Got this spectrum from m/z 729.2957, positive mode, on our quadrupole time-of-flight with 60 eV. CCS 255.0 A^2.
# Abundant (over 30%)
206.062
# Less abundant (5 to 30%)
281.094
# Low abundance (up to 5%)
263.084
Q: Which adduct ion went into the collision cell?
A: [2M+H]+
Q: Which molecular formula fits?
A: C18H21FN2O5
Q: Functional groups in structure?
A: carboxylic acid; amide; lactam; benzene ring; aryl fluoride
Q: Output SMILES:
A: O=C(O)CN(C(=O)c1cc(N2CCCC2=O)ccc1F)C1CCOCC1
